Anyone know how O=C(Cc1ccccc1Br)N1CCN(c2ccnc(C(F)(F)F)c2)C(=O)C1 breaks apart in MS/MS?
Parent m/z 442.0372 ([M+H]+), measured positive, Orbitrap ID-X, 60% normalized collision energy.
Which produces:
strong (>30%): 168.9647 189.0632 218.0899
medium (5-30%): 56.0494 161.0446 163.0477 171.0915 175.0477
